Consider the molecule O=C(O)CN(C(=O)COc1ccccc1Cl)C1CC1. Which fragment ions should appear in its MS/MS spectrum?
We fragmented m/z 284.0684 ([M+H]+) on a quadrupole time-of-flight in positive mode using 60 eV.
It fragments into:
74.016[11] <C6H2+>
75.023[28] <C6H3+>
77.039[27] <C6H5+>
78.047[4] <C6H6+>
84.984[4]
111.000[100] <C6H4Cl+>
113.016[11] <C6H6Cl+>
139.006[5]
